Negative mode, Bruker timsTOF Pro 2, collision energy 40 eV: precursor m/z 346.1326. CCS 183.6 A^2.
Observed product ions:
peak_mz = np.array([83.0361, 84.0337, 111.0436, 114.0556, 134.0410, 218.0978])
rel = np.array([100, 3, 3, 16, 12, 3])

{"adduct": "[M-H]-", "fragments": "134.0410 C8H5FN-; 114.0556 C5H8NO2-; 111.0436 C6H7O2-; 83.0361 C2H3N4-", "formula": "C16H18FN5O3", "smiles": "Cc1nnnn1C(Cc1ccc(F)cc1)C(=O)N1CCC(C(=O)O)C1"}
